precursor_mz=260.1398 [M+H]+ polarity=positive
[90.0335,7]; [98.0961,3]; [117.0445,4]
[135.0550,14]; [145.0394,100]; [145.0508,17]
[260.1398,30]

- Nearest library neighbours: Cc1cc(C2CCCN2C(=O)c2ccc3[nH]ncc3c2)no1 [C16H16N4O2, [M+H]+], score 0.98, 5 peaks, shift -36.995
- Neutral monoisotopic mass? 259.1321
- Elemental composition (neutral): C14H17N3O2
- Major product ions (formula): 145.0394 C8H5N2O+, 117.0445 C7H5N2+, 90.0335 C6H4N+
- 2D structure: O=C(c1ccc2[nH]ncc2c1)N1CCC(CO)CC1
- MS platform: Orbitrap ID-X
- Which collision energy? stepped or merged NCE 20/30/60
